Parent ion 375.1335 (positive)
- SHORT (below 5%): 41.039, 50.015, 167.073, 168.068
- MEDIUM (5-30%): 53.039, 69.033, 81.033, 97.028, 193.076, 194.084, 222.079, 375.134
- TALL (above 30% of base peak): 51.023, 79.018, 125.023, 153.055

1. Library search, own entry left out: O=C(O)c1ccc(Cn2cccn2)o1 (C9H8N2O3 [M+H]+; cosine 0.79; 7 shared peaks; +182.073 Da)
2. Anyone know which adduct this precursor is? [M+H]+
3. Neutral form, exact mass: 374.1267
4. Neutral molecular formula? C22H18N2O4
5. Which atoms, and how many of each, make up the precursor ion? C22H19N2O4+
6. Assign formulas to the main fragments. 153.055 C8H9O3+, 125.023 C6H5O3+, 79.018 C5H3O+
7. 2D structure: CCOC(=O)c1ccc(COc2ccc(-c3cnc4ccccc4n3)cc2)o1
8. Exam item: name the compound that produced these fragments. ethyl 5-{[4-(2-quinoxalinyl)phenoxy]methyl}-2-furoate
9. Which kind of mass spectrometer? Orbitrap ID-X, MSn scans merged into one pseudo-MS2
10. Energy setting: stepped or merged NCE 20/30/40/60
